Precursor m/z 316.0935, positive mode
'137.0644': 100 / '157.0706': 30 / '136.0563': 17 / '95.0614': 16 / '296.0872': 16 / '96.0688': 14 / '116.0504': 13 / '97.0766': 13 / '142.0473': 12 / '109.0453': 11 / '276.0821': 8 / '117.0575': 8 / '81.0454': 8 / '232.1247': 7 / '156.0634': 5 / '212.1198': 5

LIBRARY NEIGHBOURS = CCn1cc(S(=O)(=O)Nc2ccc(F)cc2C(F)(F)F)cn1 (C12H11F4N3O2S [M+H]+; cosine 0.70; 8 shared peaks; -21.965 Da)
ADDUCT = [M+H]+
NEUTRAL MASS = 315.0853
FORMULA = C13H15F2N3O2S
FRAGMENTS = 296.0872 C13H15FN3O2S+; 136.0563 C8H7FN+; 96.0688 C5H8N2+
NEUTRAL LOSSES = FH (hydrogen fluoride) to 296.0872
RDBE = 7
SMILES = Cc1cnn(C)c1S(=O)(=O)Nc1cccc(C(C)(F)F)c1
NAME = N-[3-(1,1-difluoroethyl)phenyl]-1,4-dimethyl-1H-pyrazole-5-sulfonamide
INSTRUMENT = Bruker timsTOF Pro 2
COLLISION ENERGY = 40 eV
CCS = 163.0
